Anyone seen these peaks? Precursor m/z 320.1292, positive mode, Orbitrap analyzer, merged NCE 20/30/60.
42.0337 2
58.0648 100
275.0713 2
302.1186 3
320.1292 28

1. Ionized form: [M+H]+
2. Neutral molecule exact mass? 319.1218
3. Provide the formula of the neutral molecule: C15H20F3NOS
4. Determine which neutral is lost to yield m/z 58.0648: C12H13F3OS
5. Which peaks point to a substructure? 58.0648 = dimethyliminium
6. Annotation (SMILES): c1cc(C2(O)CCSCC2CN(C)C)ccc1C(F)(F)F
